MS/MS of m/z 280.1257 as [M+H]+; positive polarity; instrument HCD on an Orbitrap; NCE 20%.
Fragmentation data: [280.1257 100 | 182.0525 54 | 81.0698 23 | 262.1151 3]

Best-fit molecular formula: C14H15F2N3O
Candidate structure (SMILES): OC1CCC(Nc2cnc3cc(F)c(F)cc3n2)CC1
